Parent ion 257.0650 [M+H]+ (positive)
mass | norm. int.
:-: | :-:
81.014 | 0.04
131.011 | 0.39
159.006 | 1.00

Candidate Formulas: C10H7F3N4O (+2.1 ppm), C11H12O7 (-2.3 ppm), C9H12ClF3N2O (-5.1 ppm), C7H14ClFN4OS (+6.4 ppm), C10H10F2N4S (-6.6 ppm); 25 CHNOPSFCl formulas within 10 ppm
Formula: C10H7F3N4O
Fragments: 159.006 C7H2F3O+, 131.011 C6H2F3+
Groups: amide, benzene ring, aryl fluoride
Smiles: Cc1nc(NC(=O)c2c(F)ccc(F)c2F)n[nH]1
Instrument: Bruker timsTOF Pro 2
Collision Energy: 40 eV
Ccs: 150.9
